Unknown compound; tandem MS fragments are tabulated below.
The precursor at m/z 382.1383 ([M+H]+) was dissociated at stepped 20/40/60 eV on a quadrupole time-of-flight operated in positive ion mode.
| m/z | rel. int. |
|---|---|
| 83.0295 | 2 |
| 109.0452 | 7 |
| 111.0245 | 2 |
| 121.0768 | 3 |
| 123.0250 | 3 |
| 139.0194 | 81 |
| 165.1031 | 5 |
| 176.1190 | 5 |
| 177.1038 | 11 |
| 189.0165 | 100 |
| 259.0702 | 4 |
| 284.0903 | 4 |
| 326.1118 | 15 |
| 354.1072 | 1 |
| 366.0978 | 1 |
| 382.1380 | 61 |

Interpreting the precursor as [M+H]+ gives M = 382.1383 - 1.0073, i.e. 381.1310 Da.
Neutral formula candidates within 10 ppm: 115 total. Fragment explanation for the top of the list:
C13H16FN9O4 +0.3 ppm, 99%
C15H19F4N3O4 -0.4 ppm, 99%
C18H18F3N3O3 +2.6 ppm, 99%
C15H23Cl2F2N5 +3.1 ppm, 99%
Explained-intensity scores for C18H18F3N3O3 and C13H16FN9O4 are indistinguishable; the molecular formula is C18H18F3N3O3 (+2.6 ppm, RDBE 10).
Fragment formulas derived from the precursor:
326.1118 C15H15F3N3O2+, loss of C3H4O
284.0903 C14H13F3NO2+, loss of C4H6N2O
189.0165 C8H4F3O2+, loss of C10H15N3O
139.0194 C7H4FO2+, loss of C11H15F2N3O
109.0452 C7H6F+, loss of C11H13F2N3O3; fluorobenzyl
So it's CCc1nnc(C23CCC2CCN3C(=O)c2ccc(OC(F)F)cc2F)o1, which fits C18H18F3N3O3.
